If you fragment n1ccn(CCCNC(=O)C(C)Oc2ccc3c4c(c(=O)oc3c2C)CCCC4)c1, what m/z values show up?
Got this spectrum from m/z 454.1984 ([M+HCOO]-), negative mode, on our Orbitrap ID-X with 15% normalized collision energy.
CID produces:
[408.1912,999], [229.0854,535], [44.9975,223], [336.1695,84]
